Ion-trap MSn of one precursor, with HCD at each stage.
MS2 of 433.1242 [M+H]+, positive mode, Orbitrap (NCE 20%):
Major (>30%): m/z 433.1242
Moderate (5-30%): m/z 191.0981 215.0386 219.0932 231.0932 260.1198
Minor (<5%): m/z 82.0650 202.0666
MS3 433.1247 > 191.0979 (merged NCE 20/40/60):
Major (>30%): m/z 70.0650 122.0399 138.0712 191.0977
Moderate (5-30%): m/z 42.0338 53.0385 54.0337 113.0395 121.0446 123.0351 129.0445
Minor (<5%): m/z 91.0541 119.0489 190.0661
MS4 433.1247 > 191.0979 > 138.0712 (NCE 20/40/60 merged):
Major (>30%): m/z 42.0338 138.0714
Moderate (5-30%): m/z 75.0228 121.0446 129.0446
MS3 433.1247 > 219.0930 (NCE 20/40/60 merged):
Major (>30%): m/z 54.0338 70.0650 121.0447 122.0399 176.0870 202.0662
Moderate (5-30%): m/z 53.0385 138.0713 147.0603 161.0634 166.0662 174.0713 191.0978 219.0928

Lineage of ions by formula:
C21H20ClF2N4O2+ -(C10H8ClFN2O2)-> C11H12FN2+ -(C3H3N)-> C8H9FN+
C21H20ClF2N4O2+ -(C9H8ClFN2O)-> C12H12FN2O+
{"formula": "C21H19ClF2N4O2", "smiles": "O=C(CN1CCC2(CC1)N=C(c1cccc(F)c1)C(=O)N2)Nc1ccc(F)c(Cl)c1"}
